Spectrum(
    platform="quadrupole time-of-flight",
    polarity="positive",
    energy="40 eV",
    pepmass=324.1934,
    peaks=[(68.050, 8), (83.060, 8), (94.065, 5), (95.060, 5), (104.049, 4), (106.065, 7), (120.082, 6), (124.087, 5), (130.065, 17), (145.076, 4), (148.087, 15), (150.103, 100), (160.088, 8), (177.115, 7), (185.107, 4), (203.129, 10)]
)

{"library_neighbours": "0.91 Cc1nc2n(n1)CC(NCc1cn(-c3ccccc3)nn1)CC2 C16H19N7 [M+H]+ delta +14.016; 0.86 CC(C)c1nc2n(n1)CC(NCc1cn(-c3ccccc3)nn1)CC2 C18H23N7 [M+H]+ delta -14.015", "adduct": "[M+H]+", "neutral_mass": "323.1858", "formula": "C17H21N7", "fragments": "203.129 C11H15N4+, 160.088 C9H10N3+, 150.103 C8H12N3+, 148.087 C8H10N3+, 68.050 C4H6N+", "name": "2-ethyl-N-[(1-phenyl-1H-1,2,3-triazol-4-yl)methyl]-5H,6H,7H,8H-[1,2,4]triazolo[1,5-a]pyridin-6-amine", "smiles": "CCc1nc2n(n1)CC(NCc1cn(-c3ccccc3)nn1)CC2"}
